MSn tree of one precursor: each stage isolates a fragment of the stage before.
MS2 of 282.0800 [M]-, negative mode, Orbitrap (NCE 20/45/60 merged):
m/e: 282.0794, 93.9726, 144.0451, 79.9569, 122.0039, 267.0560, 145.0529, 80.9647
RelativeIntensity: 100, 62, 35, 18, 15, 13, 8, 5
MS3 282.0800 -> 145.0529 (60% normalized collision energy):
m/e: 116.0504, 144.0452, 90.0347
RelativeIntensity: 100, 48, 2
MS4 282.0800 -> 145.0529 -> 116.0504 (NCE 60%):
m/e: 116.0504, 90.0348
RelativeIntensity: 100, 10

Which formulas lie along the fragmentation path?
C13H16NO4S- -(C4H9O3S)-> C9H7NO- -(CHO)-> C8H6N-
{"formula": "C13H16NO4S+", "smiles": "COc1ccc2c(ccc[n+]2CCCS(=O)(=O)O)c1", "name": "3-(6-methoxyquinolin-1-ium-1-yl)propane-1-sulfonic acid"}
